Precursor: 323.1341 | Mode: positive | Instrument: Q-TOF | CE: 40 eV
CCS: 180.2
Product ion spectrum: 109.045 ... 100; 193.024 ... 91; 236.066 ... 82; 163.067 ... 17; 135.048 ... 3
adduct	[M+H]+
precursor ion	C15H20FN4OS+
diagnostic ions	109.045 = fluorobenzyl
formula	C15H19FN4OS
smiles	CC(C)NC(=O)CN(C)c1nnc(Cc2ccc(F)cc2)s1
name	2-({5-[(4-fluorophenyl)methyl]-1,3,4-thiadiazol-2-yl}(methyl)amino)-N-(propan-2-yl)acetamide
